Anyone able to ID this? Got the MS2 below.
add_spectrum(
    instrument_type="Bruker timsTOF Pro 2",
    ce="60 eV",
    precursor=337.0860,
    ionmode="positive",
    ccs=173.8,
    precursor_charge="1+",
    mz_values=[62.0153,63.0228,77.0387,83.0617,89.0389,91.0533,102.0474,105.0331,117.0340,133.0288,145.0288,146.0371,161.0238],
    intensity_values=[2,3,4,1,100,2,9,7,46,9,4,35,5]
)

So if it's [M+H]+, the molecule itself is 337.0860 - 1.0073 = 336.0787 Da.
103 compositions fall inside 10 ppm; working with C15H16N2O5S (+2.2 ppm; RDBE 9).
Diagnostic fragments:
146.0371 C9H6O2+, loss of C6H11N2O3S
145.0288 C9H5O2+, loss of C6H12N2O3S
117.0340 C8H5O+, loss of C7H12N2O4S
102.0474 C8H6+, loss of C7H11N2O5S
77.0387 C6H5+, loss of C9H12N2O5S; phenyl
Which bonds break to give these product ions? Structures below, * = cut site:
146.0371 *c1ccc2oc(=O)ccc2c1
145.0288 *c1ccc2oc(=O)ccc2c1
The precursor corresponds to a C15H16N2O5S species with structure COCCN(CCC#N)S(=O)(=O)c1ccc2oc(=O)ccc2c1.
